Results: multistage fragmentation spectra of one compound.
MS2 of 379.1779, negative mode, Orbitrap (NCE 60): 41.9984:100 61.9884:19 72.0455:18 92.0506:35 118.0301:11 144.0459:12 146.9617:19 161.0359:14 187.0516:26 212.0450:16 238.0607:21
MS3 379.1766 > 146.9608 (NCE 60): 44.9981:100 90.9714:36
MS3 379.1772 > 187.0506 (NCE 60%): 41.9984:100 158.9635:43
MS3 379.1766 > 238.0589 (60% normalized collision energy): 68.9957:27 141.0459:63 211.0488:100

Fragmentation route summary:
C21H23N4O3- -(C11H16N2O)-> C10H7N2O2-
ADDUCT: [M-H]-
FORMULA: C21H24N4O3
SMILES: CCC(=O)N1CCCN(C(=O)c2cccc(NC(=O)c3cccnc3)c2)CC1
